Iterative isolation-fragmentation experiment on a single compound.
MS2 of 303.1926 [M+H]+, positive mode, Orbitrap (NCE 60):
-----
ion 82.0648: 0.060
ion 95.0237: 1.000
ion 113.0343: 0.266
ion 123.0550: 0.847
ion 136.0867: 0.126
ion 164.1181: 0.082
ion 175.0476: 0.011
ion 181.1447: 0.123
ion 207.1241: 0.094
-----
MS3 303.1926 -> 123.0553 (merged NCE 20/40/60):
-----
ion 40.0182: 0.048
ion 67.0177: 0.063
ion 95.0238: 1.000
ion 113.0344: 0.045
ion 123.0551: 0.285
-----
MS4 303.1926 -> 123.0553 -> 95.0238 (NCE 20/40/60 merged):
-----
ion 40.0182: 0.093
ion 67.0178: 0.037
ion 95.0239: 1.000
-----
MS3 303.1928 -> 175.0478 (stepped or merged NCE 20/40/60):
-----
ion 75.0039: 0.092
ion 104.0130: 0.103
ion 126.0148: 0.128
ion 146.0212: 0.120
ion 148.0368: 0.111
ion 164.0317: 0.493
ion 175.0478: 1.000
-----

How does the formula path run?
C15H23N6O+ -(C9H16N4)-> C6H7N2O+ -(C2H4)-> C4H3N2O+
Formula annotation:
C15H22N6O
Annotated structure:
CCn1cnnc1C1CCN(C(=O)c2ccnn2CC)CC1
What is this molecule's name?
1-(1-ETHYL-1H-PYRAZOLE-5-CARBONYL)-4-(4-ETHYL-4H-1,2,4-TRIAZOL-3-YL)PIPERIDINE
